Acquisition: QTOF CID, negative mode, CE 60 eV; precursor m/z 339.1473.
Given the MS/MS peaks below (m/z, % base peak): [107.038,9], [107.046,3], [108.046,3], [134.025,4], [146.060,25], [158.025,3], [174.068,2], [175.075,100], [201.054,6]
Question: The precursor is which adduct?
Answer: [M-H]-
Question: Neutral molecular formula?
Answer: C18H20N4O3
Question: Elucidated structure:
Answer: COc1ccccc1NC(=O)Cc1c(C)nc2c(c1C)c(=O)[nH]n2C
